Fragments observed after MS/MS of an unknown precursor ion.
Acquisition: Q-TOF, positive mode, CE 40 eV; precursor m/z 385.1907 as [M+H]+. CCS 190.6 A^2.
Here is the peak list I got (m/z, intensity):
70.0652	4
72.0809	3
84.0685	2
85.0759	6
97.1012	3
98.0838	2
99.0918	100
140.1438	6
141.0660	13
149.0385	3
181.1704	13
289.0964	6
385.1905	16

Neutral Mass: 384.1831
Precursor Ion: C17H29N4O4S+
Fragments: 181.1704 C11H21N2+; 141.0660 C6H9N2O2+; 99.0918 C5H11N2+
Formula: C17H28N4O4S
Smiles: Cn1cc(S(=O)(=O)N2CCN(CC3CCCCC3)CC2)c(=O)n(C)c1=O
